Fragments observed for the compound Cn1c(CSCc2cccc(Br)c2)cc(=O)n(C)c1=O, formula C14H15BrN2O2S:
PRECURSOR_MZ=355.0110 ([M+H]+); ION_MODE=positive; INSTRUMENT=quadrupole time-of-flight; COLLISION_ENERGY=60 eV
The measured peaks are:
-----
    '69.058': 0.03
    '83.061': 0.03 C4H7N2+
    '84.044': 0.14
    '89.038': 0.07 C7H5+
    '90.047': 0.09 C7H6+
    '97.052': 0.18
    '97.076': 0.04 C5H9N2+
    '109.040': 0.04 C5H5N2O+
    '110.024': 0.38 C5H4NO2+
    '125.072': 0.52 C6H9N2O+
    '126.056': 0.09
    '140.058': 0.05 C6H8N2O2+
    '141.067': 1.00 C6H9N2O2+
    '153.066': 0.05 C7H9N2O2+
    '154.075': 0.28 C7H10N2O2+
    '168.966': 0.28 C7H6Br+
-----
